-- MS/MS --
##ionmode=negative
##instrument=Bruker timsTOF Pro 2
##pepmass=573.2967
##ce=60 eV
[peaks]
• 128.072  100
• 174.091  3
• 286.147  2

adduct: [2M-H]-
formula: C17H21NO3
fragments: 128.072 C6H10NO2-
smiles: C=CC(CC(=O)NC1CCCC1C(=O)O)c1ccccc1
